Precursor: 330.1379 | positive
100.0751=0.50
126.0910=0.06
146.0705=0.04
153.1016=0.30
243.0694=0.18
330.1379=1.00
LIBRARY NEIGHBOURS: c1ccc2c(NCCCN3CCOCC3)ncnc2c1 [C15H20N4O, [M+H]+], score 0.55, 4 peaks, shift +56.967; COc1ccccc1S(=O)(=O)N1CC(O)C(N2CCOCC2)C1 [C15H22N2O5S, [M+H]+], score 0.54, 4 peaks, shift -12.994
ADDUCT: [M+H]+
FORMULA: C16H19N5OS
DIAGNOSTIC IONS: 100.0751 = methylene-morpholinium
GROUPS: tertiary amine, benzene ring, morpholine
SMILES: c1ccc(-c2nnc3sc(CCCN4CCOCC4)nn23)cc1
INSTRUMENT: Orbitrap ID-X
COLLISION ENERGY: NCE 20%
